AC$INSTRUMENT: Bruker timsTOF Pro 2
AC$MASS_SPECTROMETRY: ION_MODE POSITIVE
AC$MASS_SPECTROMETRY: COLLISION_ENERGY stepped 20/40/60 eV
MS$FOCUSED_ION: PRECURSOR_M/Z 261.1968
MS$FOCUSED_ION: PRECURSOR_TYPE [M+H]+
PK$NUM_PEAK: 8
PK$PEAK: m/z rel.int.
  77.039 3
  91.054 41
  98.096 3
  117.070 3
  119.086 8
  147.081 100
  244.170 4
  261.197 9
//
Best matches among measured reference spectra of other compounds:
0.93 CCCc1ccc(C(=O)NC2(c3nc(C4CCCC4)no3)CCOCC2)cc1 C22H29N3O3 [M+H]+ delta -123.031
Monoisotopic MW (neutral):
260.1889
Formula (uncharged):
C16H24N2O
Molecular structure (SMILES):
CCCc1ccc(C(=O)N2CCC(N)CC2C)cc1
Exam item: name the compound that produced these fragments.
2-methyl-1-(4-propylbenzoyl)piperidin-4-amine
